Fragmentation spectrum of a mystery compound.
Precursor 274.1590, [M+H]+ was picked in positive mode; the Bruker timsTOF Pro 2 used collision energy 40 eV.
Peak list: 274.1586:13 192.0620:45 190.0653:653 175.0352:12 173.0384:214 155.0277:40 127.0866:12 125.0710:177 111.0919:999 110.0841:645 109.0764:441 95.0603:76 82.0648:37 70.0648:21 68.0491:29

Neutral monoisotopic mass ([M+H]+): 274.1590 - 1.0073 = 273.1517 Da
Neutral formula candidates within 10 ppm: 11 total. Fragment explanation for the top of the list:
C20H19N -0.1 ppm, 19%
C12H20F5N +0.5 ppm, 25%
C10H17F2N7 +1.4 ppm, 89%
C12H23N3O2S +2.3 ppm, 96%
Preferred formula C12H23N3O2S -- +2.3 ppm, RDBE 3, strongest fragment support.
Formulas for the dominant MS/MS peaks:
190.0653 C6H12N3O2S+, loss of C6H12
173.0384 C6H9N2O2S+, loss of C6H15N
111.0919 C6H11N2+, loss of C6H13NO2S
110.0841 C6H10N2+, loss of C6H14NO2S
109.0764 C6H9N2+, loss of C6H15NO2S
Fragments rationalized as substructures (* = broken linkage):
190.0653 *NS(=O)(=O)c1c(C)nn(C)c1C
173.0384 *S(=O)(=O)c1c(C)nn(C)c1C
111.0919 *c1c(C)nn(C)c1C
110.0841 *c1c(C)nn(C)c1C
Conclusion: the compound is Cc1nn(C)c(C)c1S(=O)(=O)NC(C)C(C)(C)C, formula C12H23N3O2S.
